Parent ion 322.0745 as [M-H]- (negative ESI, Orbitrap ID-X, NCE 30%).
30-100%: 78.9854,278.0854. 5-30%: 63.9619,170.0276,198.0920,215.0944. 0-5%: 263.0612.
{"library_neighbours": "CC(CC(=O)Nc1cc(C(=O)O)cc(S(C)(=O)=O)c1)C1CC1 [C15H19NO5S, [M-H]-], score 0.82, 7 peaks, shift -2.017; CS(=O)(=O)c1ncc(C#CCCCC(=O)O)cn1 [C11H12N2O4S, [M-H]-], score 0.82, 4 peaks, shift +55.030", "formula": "C15H17NO5S", "fragments": "278.0854 C14H16NO3S-; 198.0920 C13H12NO-; 170.0276 C7H8NO2S-; 78.9854 CH3O2S-; 63.9619 O2S-", "smiles": "CS(=O)(=O)c1cc(NC(=O)CC2C=CCC2)cc(C(=O)O)c1"}
